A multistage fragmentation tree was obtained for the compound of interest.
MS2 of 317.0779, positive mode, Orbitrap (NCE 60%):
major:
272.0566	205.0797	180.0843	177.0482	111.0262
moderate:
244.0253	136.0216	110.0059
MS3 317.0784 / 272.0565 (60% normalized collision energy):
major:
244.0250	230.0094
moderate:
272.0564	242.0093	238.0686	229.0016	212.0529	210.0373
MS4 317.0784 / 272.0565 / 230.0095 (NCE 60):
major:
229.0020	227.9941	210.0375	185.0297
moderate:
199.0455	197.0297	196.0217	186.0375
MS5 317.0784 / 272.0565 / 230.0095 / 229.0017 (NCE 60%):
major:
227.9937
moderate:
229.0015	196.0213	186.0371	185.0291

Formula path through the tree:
C16H17N2OS2+, minus CH3NO gives C15H14NS2+, minus C3H6 gives C12H8NS2+, minus H gives C12H7NS2+
Question: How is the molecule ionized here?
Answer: [M+H]+
Question: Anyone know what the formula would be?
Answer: C16H16N2OS2
Question: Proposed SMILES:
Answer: CC1N=C(c2cccs2)c2c(sc3c2CCCC3)NC1=O
